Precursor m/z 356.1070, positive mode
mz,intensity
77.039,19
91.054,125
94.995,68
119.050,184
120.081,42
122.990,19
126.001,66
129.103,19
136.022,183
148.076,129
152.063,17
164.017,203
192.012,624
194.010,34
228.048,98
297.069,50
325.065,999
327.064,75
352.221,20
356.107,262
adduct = [M+H]+
formula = C18H17N3O3S
precursor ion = C18H18N3O3S+
neutral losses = CH5N (methylamine) to 325.065
diagnostic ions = 91.054 = benzyl/tropylium
rdbe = 12
name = 5-(2-methyl-1,3-thiazol-4-yl)-N-{[3-(methylcarbamoyl)phenyl]methyl}furan-3-carboxamide
smiles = CNC(=O)c1cccc(CNC(=O)c2coc(-c3csc(C)n3)c2)c1
instrument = Bruker timsTOF Pro 2
collision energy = stepped 20/40/60 eV
ccs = 178.2
